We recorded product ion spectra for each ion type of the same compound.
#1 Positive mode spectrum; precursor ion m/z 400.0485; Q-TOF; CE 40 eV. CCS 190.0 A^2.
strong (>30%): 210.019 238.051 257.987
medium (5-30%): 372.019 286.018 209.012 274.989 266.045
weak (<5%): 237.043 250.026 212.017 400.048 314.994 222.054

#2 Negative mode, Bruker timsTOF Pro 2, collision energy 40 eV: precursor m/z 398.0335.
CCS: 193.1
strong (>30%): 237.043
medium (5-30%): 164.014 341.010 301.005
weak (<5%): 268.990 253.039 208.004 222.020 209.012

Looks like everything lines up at 399.0412 from 400.0485 as [M+H]+; 399.0408 from 398.0335 as [M-H]- neutral.
FORMULA: C14H14ClN5O5S
FRAGMENTS: from the [M-H]- precursor, 301.005 C11H10ClN2O4S-; 237.043 C11H10ClN2O2-
SMILES: CCOC(=O)c1c(Cl)c2ncc(S(=O)(=O)Nc3noc(C)n3)cc2n1C
